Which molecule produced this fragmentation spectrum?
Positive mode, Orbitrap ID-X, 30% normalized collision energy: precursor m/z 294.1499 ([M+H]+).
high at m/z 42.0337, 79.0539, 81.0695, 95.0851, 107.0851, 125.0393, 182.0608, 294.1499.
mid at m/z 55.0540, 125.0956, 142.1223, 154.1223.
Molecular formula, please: C16H20FNO3
Top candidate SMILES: O=C(COc1cccc(F)c1)N1CC(C2CCOCC2)C1
